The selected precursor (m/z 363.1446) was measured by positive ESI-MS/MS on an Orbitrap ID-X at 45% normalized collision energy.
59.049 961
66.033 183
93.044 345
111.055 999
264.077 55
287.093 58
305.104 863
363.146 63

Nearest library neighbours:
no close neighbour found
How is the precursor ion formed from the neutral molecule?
[M]+
Elemental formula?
C20H19N4O3+
Peak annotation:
305.104 C17H13N4O2+; 287.093 C17H11N4O+; 93.044 C5H5N2+; 59.049 C3H7O+
Which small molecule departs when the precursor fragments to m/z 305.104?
C3H6O
What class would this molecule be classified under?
Benzenoids > Naphthalenes
Proposed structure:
COCCn1c2c([n+](Cc3cnccn3)c1C)C(=O)c1ccccc1C2=O
Identified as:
Sepantronium
